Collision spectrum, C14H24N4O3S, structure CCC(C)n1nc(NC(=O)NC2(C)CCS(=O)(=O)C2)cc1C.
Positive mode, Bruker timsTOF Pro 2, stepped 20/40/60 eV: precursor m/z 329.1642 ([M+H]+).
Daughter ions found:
[96.056,7] [98.072,24] [124.051,100] [133.032,5] [150.059,4] [154.134,40] [180.114,58] [329.165,80]
Ion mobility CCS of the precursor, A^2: 178.3
